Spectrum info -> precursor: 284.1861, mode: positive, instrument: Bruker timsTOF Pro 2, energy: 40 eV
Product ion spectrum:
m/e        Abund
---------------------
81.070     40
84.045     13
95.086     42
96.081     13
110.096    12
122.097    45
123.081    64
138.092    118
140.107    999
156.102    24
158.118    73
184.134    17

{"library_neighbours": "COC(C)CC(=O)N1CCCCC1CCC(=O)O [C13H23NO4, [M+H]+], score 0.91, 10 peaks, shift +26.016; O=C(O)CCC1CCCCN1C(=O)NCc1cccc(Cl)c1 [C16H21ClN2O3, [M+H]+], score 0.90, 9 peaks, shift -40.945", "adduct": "[M+H]+", "candidate_formulas": "C8H25N7O2S (-0.8 ppm), C15H25NO4 (+1.6 ppm), C16H21N5 (-3.1 ppm); 11 CHNOPSFCl formulas within 10 ppm", "formula": "C15H25NO4", "fragments": "158.118 C8H16NO2+, 140.107 C8H14NO+, 138.092 C8H12NO+, 123.081 C8H11O+, 122.097 C8H12N+", "smiles": "CC(OCC1CC1)C(=O)N1CCCCC1CCC(=O)O", "name": "3-{1-[2-(cyclopropylmethoxy)propanoyl]piperidin-2-yl}propanoic acid"}
